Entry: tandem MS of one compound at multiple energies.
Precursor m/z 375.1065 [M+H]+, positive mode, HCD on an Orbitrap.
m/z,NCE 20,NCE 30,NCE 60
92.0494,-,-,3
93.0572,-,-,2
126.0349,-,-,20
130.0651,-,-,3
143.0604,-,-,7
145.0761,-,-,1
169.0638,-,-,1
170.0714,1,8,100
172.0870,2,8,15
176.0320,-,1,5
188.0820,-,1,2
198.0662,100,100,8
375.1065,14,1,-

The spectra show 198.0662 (C11H8N3O+) as the strongest signal at low energy, with 170.0714 (C10H8N3+) taking its place at high energy.
FORMULA	C18H13F3N4O2
SMILES	O=C(Nc1ccc(OC(F)F)cc1F)c1cccc(Nc2ncccn2)c1
